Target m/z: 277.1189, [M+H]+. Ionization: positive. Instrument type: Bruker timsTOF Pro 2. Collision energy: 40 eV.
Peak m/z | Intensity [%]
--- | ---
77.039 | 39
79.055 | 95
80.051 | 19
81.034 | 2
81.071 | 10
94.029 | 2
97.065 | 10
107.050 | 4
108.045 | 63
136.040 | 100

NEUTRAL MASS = 276.1110
FRAGMENTS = 136.040 C7H6NO2+, 108.045 C6H6NO+, 79.055 C6H7+
FORMULA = C14H16N2O4
RDBE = 8
GROUPS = carboxylic acid; amide
SMILES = O=C(NC1CC(C(=O)O)C2CC12)c1ncoc1C1CC1
